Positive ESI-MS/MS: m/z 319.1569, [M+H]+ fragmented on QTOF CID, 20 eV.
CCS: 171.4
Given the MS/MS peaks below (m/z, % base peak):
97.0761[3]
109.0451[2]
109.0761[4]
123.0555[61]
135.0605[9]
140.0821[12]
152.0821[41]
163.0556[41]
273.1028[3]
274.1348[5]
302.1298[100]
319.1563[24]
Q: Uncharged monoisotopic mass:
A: 318.1492
Q: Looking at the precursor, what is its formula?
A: C16H20FN4O2+
Q: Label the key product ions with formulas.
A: 302.1298 C16H17FN3O2+, 274.1348 C15H17FN3O+, 273.1028 C15H14FN2O2+, 163.0556 C10H8FO+, 152.0821 C7H10N3O+, 140.0821 C6H10N3O+, 135.0605 C9H8F+, 123.0555 C6H7N2O+
Q: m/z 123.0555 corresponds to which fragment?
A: C6H7N2O+
Q: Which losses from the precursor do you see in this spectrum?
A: H3N (ammonia) to 302.1298; CH3NO (formamide (or NH3 + CO)) to 274.1348
Q: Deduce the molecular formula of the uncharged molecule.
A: C16H19FN4O2
Q: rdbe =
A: 9
Q: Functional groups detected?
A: amide, benzene ring, pyrazole, aryl fluoride
Q: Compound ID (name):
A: 3-[(1,3-dimethyl-1H-pyrazol-5-yl)formamido]-2-[(4-fluorophenyl)methyl]propanamide
Q: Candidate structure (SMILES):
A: n1c(C)cc(C(=O)NCC(Cc2ccc(F)cc2)C(N)=O)n1C
